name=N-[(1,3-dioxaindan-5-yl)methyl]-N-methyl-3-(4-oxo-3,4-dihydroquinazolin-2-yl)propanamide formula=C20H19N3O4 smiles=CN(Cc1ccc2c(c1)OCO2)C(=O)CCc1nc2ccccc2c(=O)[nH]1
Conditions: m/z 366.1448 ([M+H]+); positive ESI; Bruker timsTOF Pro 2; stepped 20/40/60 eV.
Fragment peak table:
mz	intensity [%]	annotation
77.0389	8	C6H5+
79.0546	3	C6H7+
105.0343	4	C7H5O+
135.0450	100	C8H7O2+
166.0872	5	C9H12NO2+
173.0719	11	C10H9N2O+
201.0666	25	C11H9N2O2+
366.1456	7	C20H20N3O4+
